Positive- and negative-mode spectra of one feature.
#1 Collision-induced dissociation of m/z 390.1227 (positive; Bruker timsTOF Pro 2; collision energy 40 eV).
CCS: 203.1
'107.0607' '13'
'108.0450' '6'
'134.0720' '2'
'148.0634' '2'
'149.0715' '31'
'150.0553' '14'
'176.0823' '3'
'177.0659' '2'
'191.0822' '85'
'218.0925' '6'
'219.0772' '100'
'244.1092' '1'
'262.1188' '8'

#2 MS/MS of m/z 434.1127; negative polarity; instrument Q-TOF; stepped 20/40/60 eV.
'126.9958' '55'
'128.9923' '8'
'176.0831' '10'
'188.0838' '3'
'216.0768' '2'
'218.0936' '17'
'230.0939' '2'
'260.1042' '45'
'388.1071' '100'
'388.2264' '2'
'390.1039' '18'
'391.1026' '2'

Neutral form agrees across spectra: 389.1154 from 390.1227 as [M+H]+; 389.1145 from 434.1127 as [M+HCOO]-.
Formula	C19H20ClN3O4
Fragments	from the [M+HCOO]- precursor, 388.1071 C19H19ClN3O4-; 260.1042 C13H14N3O3-; 218.0936 C11H12N3O2-; 176.0831 C9H10N3O-; 126.9958 C6H4ClO-
Smiles	C(=O)(NCCOc1ccc(Cl)cc1)c1cc(NC(C)=O)cc(NC(C)=O)c1
Name	N-[2-(4-chlorophenoxy)ethyl]-3,5-diacetamidobenzamide
